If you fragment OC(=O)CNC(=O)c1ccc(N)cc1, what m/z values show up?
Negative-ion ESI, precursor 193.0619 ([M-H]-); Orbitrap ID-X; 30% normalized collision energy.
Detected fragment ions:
strong (>30%): 92.0501 [C6H6N-] 149.0716 [C8H9N2O-]
medium (5-30%): 193.0610 [C9H9N2O3-] 147.0562 [C8H7N2O-]
